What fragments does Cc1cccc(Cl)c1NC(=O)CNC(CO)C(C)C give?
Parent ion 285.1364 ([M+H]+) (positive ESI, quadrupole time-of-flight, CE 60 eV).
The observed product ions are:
HIGH, above 30% of base peak: 77.0391 [C6H5+]; 79.0545 [C6H7+]; 106.0653 [C7H8N+]; 107.0728 [C7H9N+]; 142.0422 [C7H9ClN+] | MID, 5-30%: 69.0704 [C5H9+] | LOW, below 5%: 80.0499 [C5H6N+]; 91.0536 [C7H7+]; 116.1078 [C6H14NO+]
Collision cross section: 165.9
